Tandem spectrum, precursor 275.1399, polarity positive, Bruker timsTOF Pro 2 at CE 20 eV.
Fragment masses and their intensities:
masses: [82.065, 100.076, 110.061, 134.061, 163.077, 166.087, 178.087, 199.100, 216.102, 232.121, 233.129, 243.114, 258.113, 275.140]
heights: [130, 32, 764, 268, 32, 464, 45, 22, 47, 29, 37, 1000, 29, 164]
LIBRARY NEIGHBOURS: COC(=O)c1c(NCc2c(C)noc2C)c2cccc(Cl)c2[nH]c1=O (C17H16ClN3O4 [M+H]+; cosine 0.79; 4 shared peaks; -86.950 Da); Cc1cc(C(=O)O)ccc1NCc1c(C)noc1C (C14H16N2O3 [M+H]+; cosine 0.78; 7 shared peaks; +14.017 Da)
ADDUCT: [M+H]+
NEUTRAL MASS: 274.1317
CANDIDATE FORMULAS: C13H23O4P (-2.8 ppm), C15H18N2O3 (+3.2 ppm), C13H20F2N2S (+4.0 ppm), C9H20F2N2O5 (-5.1 ppm); 19 CHNOPSFCl formulas within 10 ppm
FORMULA: C15H18N2O3
FRAGMENTS: 243.114 C14H15N2O2+; 166.087 C9H12NO2+; 110.061 C6H8NO+
SMILES: COC(=O)c1ccc(NCc2c(C)noc2C)c(C)c1
